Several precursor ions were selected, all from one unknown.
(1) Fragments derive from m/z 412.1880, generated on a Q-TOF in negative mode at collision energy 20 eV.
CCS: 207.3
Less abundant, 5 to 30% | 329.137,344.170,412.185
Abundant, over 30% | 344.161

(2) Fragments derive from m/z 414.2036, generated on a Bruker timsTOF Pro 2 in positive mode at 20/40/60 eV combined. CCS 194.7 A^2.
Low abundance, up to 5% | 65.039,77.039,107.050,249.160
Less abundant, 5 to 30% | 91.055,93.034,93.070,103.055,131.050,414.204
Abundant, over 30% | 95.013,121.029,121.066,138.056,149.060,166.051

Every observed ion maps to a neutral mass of 413.1953 from 412.1880 as [M-H]-; 413.1963 from 414.2036 as [M+H]+.
What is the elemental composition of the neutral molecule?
C22H27N3O5
Assign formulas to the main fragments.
from the [M-H]- precursor, 344.161 C18H22N3O4-
Proposed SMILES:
CCOc1ccccc1C(=O)N1CCC(NC(=O)CN(C)C(=O)c2ccco2)CC1
